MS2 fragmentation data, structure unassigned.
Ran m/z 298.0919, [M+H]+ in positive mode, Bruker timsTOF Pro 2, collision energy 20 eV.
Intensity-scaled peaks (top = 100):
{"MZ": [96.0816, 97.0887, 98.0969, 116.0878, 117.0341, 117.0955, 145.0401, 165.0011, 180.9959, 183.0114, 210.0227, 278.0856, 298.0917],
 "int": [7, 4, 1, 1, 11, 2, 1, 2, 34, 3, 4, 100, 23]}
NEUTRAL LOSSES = FH (hydrogen fluoride) to 278.0856
FORMULA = C14H16FNO3S
SMILES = CC1(F)CCCN(S(=O)(=O)c2cccc3ccoc23)C1
